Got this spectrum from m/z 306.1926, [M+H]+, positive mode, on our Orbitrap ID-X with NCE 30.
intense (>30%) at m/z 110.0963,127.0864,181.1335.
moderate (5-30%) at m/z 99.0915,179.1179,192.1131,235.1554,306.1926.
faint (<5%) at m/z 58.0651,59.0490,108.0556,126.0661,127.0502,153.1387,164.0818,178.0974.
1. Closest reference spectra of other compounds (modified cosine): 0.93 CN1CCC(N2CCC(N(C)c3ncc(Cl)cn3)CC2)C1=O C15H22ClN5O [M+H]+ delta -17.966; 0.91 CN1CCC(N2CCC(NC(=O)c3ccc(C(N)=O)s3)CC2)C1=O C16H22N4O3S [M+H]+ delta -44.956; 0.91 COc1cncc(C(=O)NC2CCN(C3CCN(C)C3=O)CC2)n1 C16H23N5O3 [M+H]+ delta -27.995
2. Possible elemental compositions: C15H23N5O2 (+0.5 ppm), C15H31NOS2 (+2.0 ppm), C10H24ClN9 (+3.3 ppm); 7 CHNOPSFCl formulas within 5 ppm
3. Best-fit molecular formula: C15H23N5O2
4. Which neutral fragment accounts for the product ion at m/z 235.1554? C3H5NO
5. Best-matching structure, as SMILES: CN1CCC(N2CCC(NC(=O)c3cn(C)cn3)CC2)C1=O
